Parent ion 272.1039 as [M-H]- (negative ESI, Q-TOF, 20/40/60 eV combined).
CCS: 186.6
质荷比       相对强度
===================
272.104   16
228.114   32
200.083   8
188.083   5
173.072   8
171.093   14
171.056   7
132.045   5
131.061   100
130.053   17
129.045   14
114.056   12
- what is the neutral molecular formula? C14H15N3O3
- Proposed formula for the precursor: C14H14N3O3-
- Give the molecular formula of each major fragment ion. 228.114 C13H14N3O-; 200.083 C11H10N3O-; 188.083 C10H10N3O-; 173.072 C10H9N2O-; 171.056 C10H7N2O-; 131.061 C8H7N2-; 129.045 C8H5N2-; 114.056 C5H8NO2-
- SMILES: Cc1ccn2ncc(C(=O)N(CC(=O)O)C3CC3)c2c1
